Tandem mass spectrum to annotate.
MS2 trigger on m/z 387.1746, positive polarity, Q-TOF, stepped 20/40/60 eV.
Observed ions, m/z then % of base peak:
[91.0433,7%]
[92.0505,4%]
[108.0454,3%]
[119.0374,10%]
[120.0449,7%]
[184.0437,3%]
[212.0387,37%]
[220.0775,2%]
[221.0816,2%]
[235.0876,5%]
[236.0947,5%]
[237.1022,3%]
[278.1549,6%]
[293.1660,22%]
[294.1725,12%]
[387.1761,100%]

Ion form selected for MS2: [M+H]+
Assigned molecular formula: C21H26N2O3S
What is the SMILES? CCS(=O)(=O)Nc1cccc(C(=O)N2CC(C(C)(C)C)c3ccccc32)c1
